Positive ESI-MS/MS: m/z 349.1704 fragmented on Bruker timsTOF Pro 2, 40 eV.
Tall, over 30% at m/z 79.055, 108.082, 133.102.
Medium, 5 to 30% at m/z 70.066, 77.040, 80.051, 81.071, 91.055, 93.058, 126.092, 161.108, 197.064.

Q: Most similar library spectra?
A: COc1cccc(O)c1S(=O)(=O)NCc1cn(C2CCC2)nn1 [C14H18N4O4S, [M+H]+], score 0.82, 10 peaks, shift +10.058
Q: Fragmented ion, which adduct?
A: [M+H]+
Q: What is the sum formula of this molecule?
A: C17H24N4O2S
Q: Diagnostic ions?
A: 77.040 = phenyl
Q: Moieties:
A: sulfonamide, benzene ring
Q: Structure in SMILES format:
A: CC(C)(C)c1ccc(S(=O)(=O)NCc2cn(C3CCC3)nn2)cc1
